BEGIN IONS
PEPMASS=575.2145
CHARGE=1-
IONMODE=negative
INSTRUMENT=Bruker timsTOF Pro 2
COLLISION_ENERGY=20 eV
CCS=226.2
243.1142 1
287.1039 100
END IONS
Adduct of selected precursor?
[2M-H]-
Neutral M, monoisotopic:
288.1110
Which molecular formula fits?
C15H16N2O4
Interpreted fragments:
287.1039 C15H15N2O4-
Suggested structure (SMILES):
O=C(O)CC1COCCN1C(=O)c1cccc2[nH]ccc12
